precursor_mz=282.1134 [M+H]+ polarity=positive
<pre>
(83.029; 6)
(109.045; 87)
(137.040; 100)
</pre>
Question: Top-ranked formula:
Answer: C14H16FNO4
Question: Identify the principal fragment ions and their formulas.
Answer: 137.040 C8H6FO+; 109.045 C7H6F+
Question: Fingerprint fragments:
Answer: 109.045 = fluorobenzyl
Question: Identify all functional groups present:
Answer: carboxylic acid, amide, methoxy, benzene ring, pyrrolidine, aryl fluoride
Question: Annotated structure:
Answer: COC1(C(=O)O)CCN(C(=O)c2cccc(F)c2C)C1
Question: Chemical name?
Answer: 1-(3-fluoro-2-methylbenzoyl)-3-methoxypyrrolidine-3-carboxylic acid
Question: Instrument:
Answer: Bruker timsTOF Pro 2
Question: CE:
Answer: 40 eV
Question: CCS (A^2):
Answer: 160.0
